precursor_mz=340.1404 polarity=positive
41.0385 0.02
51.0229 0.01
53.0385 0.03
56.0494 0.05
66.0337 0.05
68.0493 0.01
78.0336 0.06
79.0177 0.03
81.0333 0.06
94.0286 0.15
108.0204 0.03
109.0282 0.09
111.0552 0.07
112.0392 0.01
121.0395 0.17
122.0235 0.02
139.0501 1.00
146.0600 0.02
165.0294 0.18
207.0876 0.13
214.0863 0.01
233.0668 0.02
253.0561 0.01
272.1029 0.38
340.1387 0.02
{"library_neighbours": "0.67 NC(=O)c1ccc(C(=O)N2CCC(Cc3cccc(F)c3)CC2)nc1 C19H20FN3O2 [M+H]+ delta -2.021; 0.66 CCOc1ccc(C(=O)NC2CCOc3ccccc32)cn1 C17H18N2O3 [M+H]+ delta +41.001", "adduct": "[M+H]+", "neutral_mass": "339.1331", "formula": "C17H17N5O3", "smiles": "Cc1ccc(NC(=O)NNC(=O)c2ccc(Cn3cccn3)o2)cc1", "instrument": "Orbitrap ID-X", "collision_energy": "merged NCE 15/20/60"}
